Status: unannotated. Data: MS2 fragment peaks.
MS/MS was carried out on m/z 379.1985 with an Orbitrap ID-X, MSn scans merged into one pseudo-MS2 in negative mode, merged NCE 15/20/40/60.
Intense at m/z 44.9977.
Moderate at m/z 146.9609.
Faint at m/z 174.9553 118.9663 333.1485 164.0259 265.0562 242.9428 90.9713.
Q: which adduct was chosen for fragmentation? [M+HCOO]-
What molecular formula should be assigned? C17H26N4O3
Substructure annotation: amide, alcohol, piperidine
Output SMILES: O=C(c1cn(C2CCC2O)nn1)N1CCC(OC2CCCC2)CC1
